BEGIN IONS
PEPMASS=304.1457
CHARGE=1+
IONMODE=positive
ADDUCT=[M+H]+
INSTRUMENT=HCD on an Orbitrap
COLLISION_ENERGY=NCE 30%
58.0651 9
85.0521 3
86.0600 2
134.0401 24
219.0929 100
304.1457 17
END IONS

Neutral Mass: 303.1383
Precursor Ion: C16H19FN3O2+
Fragments: 219.0929 C12H12FN2O+; 134.0401 C8H5FN+; 58.0651 C3H8N+
Formula: C16H18FN3O2
Rdbe: 9
Groups: amide; tertiary amine; nitrile; benzene ring; morpholine; aryl fluoride
Smiles: N#Cc1ccc(CN2CCOC(C(=O)NC3CC3)C2)c(F)c1
Name: 4-[(4-cyano-2-fluorophenyl)methyl]-N-cyclopropylmorpholine-2-carboxamide
